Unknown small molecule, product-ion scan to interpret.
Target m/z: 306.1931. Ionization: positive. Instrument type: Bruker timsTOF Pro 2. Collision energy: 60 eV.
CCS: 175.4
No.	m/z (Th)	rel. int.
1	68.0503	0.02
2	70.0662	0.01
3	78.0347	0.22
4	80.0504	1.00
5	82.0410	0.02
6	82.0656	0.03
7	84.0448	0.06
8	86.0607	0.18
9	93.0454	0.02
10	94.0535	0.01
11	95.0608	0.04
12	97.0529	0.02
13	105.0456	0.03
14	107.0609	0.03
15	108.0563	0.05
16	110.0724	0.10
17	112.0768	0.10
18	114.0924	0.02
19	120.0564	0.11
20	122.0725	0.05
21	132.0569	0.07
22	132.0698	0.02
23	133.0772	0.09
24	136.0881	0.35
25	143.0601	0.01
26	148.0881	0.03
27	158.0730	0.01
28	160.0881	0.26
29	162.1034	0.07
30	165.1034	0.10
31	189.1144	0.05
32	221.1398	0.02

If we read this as [M+H]+, the neutral should be 306.1931 - 1.0073 = 305.1858 Da.
A 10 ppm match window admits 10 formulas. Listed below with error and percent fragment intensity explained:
C12H24FN5O3 -1.6 ppm, 51%
C15H23N5O2 +2.1 ppm, 100%
C13H28N3O3P -3.3 ppm, 53%
C10H24ClN9 +4.9 ppm, 53%
C10H21F2N9 -9.7 ppm, 76%
The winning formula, C15H23N5O2, shows a +2.1 ppm deviation and RDBE 7.
Fragments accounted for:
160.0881 C9H10N3+, loss of C6H14N2O2
136.0881 C7H10N3+, loss of C8H14N2O2
120.0564 C6H6N3+, loss of C9H18N2O2
110.0724 C5H8N3+, loss of C10H16N2O2
86.0607 C4H8NO+, loss of C11H16N4O
80.0504 C5H6N+, loss of C10H18N4O2
78.0347 C5H4N+, loss of C10H20N4O2
Portions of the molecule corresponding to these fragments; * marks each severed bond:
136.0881 *CC(*)c1nc(C2CC2)n[nH]1
120.0564 *C(*)c1nc(C2CC2)n[nH]1
110.0724 *c1nc(C2CC2)n[nH]1
86.0607 *C(=O)N1CCC1
Answer: 1-(azetidin-1-yl)-2-[(2S,4R)-2-(3-cyclopropyl-1H-1,2,4-triazol-5-yl)-4-methoxypyrrolidin-1-yl]ethan-1-one; C15H23N5O2; C(C(=O)N1CCC1)N1CC(OC)CC1c1nc(C2CC2)n[nH]1
